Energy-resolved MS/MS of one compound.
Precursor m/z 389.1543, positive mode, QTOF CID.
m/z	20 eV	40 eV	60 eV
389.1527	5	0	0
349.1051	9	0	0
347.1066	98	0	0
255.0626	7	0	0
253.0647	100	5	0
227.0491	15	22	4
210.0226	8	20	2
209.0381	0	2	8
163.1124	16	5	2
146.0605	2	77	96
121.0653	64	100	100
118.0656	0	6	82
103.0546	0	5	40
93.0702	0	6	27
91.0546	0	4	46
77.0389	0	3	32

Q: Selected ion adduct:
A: [M+H]+
Q: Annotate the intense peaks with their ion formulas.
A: 347.1066 C17H19N2O4S+; 210.0226 C9H8NO3S+; 163.1124 C11H15O+; 146.0605 C9H8NO+; 121.0653 C8H9O+; 118.0656 C8H8N+; 103.0546 C8H7+; 93.0702 C7H9+
Q: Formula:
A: C20H24N2O4S
Q: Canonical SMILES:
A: CC(C)Oc1ccc(C(C)NS(=O)(=O)c2ccc3c(c2)C(=O)NCC3)cc1
